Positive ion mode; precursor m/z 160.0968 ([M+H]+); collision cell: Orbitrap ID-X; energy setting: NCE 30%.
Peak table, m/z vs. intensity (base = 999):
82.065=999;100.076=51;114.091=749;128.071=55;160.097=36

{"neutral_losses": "CH4O (methanol) to 128.071; CH2O2 (formic acid (or H2O + CO)) to 114.091", "formula": "C7H13NO3", "class": "Organic acids and derivatives > Carboxylic acids and derivatives", "np_class": "Alkaloids / Ornithine alkaloids", "groups": "carboxylic acid, methoxy, tertiary amine, pyrrolidine", "smiles": "COC1CC(C(=O)O)N(C)C1", "name": "(2S,4S)-4-Methoxy-1-methylpyrrolidine-2-carboxylic acid"}
